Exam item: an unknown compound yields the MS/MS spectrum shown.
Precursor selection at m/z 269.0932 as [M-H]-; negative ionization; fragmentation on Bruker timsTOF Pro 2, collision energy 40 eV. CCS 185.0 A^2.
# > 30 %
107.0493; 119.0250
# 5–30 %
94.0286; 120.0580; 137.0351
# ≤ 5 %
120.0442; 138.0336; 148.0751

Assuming [M-H]-, what neutral mass results? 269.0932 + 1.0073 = 270.1005 Da.
Candidates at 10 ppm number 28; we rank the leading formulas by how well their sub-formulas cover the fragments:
C15H14N2O3 +0.1 ppm, 100%
C8H14N8OS -2.4 ppm, 100%
C9H15N6O2P +3.9 ppm, 100%
Equal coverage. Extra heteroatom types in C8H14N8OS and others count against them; C15H14N2O3 stands (+0.1 ppm, RDBE 10).
The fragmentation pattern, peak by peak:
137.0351 C6H5N2O2-, loss of C9H8O
120.0580 C8H8O-, loss of C7H5N2O2
119.0250 C6H3N2O-, loss of C9H10O2
107.0493 C7H7O-, loss of C8H6N2O2
94.0286 C5H4NO-, loss of C10H9NO2
Putative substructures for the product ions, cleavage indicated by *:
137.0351 *NC(=O)c1ccc(O)nc1
120.0580 *COc1ccccc1C*
119.0250 *NC(=O)c1ccc(*)nc1
94.0286 *c1ccc(O)nc1
Our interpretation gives N-(3,4-dihydro-2H-1-benzopyran-3-yl)-6-hydroxypyridine-3-carboxamide (C15H14N2O3): O=C(NC1COc2ccccc2C1)c1ccc(O)nc1
